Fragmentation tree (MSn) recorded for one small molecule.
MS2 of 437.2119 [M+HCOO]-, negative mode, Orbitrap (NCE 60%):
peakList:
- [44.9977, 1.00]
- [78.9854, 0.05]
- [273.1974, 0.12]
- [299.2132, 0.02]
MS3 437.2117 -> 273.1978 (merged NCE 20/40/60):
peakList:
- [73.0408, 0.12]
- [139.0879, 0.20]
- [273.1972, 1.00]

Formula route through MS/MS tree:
C22H33N2O5S- -(C5H8O4S)-> C17H25N2O-
Question: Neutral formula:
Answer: C21H32N2O3S
Question: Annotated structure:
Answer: C(C)(C)(C)c1ccc(C2(NC(=O)CN3CCS(=O)(=O)CC3)CCCC2)cc1
